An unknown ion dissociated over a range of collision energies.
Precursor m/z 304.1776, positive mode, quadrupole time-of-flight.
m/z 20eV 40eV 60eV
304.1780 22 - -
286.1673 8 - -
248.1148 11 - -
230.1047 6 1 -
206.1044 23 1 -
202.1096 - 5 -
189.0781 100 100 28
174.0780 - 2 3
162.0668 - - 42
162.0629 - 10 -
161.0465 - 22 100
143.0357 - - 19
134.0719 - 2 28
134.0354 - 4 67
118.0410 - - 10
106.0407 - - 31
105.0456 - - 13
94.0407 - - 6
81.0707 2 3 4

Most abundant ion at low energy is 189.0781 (C9H9N4O+); at high energy it is 161.0465 (C7H5N4O+).
adduct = [M+H]+
formula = C15H21N5O2
smiles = CCn1cc(-c2n[nH]cc2C(=O)NC2COC(C)(C)C2)cn1
